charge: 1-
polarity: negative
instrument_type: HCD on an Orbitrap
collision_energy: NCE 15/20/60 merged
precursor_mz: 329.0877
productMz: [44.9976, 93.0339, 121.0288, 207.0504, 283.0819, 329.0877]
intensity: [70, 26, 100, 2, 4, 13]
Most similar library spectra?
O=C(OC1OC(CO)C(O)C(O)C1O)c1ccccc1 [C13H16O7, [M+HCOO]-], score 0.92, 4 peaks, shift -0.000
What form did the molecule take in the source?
[M+HCOO]-
Formula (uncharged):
C13H16O7
Predicted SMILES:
O=Cc1ccccc1OC1OC(CO)C(O)C(O)C1O
Compound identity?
Helicin
